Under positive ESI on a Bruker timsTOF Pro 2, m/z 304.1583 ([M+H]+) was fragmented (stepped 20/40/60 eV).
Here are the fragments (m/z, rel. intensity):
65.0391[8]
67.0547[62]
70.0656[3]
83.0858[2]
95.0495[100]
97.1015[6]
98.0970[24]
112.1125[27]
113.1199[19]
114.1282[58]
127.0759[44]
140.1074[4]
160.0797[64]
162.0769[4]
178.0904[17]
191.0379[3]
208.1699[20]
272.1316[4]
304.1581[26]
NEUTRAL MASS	303.1504
PRECURSOR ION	C14H26NO4S+
FRAGMENTS	160.0797 C7H14NOS+, 95.0495 C6H7O+, 67.0547 C5H7+
FORMULA	C14H25NO4S
RDBE	3
GROUPS	ester, methoxy, sulfonamide, piperidine
SMILES	COC(=O)C1CCCC1S(=O)(=O)N1CC(C)CC(C)C1
NAME	methyl 2-[(3,5-dimethylpiperidin-1-yl)sulfonyl]cyclopentane-1-carboxylate
